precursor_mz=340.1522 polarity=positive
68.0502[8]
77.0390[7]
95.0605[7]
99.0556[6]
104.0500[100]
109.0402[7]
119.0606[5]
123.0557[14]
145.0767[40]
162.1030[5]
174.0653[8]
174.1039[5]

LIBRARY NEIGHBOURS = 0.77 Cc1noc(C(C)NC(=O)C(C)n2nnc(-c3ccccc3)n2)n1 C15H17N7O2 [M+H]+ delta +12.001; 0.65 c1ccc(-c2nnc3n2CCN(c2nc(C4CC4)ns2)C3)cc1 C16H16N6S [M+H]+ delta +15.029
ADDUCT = [M+H]+
FORMULA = C16H17N7O2
FRAGMENTS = 174.0653 C9H8N3O+; 123.0557 C6H7N2O+; 68.0502 C4H6N+
DIAGNOSTIC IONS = 77.0390 = phenyl
SMILES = CC(C(=O)NCc1nc(C2CC2)no1)n1nnc(-c2ccccc2)n1
INSTRUMENT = Bruker timsTOF Pro 2
COLLISION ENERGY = 40 eV
CCS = 181.8
